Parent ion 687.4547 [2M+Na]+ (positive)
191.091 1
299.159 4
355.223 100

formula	C17H28N6O
name	1-[1-(1-tert-butyl-3-methyl-1H-pyrazol-4-yl)ethyl]-3-(1-propyl-1H-pyrazol-4-yl)urea
smiles	CCCn1cc(NC(=O)NC(C)c2cn(C(C)(C)C)nc2C)cn1
instrument	Bruker timsTOF Pro 2
collision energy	20/40/60 eV combined
ccs	269.2
